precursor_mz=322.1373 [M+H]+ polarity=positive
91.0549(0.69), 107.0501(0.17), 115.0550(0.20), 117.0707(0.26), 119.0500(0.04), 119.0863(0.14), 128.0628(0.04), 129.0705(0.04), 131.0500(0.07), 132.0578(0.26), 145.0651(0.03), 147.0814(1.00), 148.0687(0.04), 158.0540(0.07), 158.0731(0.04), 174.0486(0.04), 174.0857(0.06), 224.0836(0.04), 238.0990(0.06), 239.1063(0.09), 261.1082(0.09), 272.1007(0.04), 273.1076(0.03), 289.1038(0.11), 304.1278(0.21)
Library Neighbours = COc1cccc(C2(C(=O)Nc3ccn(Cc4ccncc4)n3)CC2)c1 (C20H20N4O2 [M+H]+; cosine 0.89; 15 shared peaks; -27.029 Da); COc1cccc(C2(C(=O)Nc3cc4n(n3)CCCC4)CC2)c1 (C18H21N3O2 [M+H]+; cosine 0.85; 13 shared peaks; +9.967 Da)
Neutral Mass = 321.1289
Candidate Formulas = C15H22ClF2NO2 (-2.1 ppm), C8H19ClF3N7O (+2.7 ppm), C16H17F2N3O2 (+3.6 ppm), C9H20N7O4P (-4.4 ppm), C21H20ClN (+5.0 ppm); 40 CHNOPSFCl formulas within 10 ppm
Formula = C16H17F2N3O2
Neutral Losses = H2O (water) to 304.1278
Groups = amide; methoxy; benzene ring; pyrazole
Smiles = COc1cccc(C2(C(=O)Nc3ccn(CC(F)F)n3)CC2)c1
Instrument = Bruker timsTOF Pro 2
Collision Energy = 40 eV
Ccs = 176.1
